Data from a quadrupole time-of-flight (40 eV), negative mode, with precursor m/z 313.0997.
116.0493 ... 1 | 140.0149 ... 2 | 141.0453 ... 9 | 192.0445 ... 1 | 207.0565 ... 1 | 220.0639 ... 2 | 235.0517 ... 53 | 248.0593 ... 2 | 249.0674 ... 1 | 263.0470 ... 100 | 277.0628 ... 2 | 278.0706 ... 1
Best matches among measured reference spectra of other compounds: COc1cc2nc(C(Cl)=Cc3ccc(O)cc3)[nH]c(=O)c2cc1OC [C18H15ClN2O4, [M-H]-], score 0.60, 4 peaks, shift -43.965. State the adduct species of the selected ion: [M-H]-. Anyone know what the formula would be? C17H15FN2O3. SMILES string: COc1cc(F)c(NC(=O)c2cc3ccccc3[nH]2)cc1OC. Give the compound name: N-(2-fluoro-4,5-dimethoxyphenyl)-1H-indole-2-carboxamide.
